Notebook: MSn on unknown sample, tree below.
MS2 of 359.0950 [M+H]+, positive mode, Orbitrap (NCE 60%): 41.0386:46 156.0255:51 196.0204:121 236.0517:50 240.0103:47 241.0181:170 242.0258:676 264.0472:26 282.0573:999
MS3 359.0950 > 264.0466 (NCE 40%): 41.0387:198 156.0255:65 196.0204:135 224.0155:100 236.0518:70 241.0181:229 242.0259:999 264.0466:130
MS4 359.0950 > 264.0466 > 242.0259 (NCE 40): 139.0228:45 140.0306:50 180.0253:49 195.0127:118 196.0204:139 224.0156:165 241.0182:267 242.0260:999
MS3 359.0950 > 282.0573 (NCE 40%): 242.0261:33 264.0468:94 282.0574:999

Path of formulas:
C17H13F2N4O3+ -(C4H5N3)-> C13H8F2NO3+ -(FH3)-> C13H5FNO3+
1. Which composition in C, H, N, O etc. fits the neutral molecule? C17H12F2N4O3
2. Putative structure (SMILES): CC1COc2c(F)c(F)cc3c(=O)c(C(=O)Nc4ncccn4)cn1c23
